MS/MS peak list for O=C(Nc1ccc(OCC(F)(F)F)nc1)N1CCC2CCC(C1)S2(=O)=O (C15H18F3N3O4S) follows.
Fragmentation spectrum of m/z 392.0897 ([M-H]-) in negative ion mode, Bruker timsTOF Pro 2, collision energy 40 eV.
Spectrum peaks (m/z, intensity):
63.963 12
64.970 2
108.032 2
135.020 2
174.060 100
201.103 3
245.117 5
Collision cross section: 188.7
